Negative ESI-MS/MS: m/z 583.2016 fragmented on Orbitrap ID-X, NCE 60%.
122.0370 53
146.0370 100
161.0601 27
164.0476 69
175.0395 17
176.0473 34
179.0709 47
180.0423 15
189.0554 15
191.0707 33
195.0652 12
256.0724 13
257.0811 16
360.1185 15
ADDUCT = [M+HCOO]-
CANDIDATE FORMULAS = C14H33F6N8O3PS (-0.8 ppm), C21H38Cl2F2N2O7 (+1.8 ppm), C22H35F5O7S (+1.9 ppm), C26H33F3N4OS2 (-2.6 ppm), C26H34O12 (-3.0 ppm); 231 CHNOPSFCl formulas within 5 ppm
FORMULA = C26H34O12
PRECURSOR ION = C27H35O14-
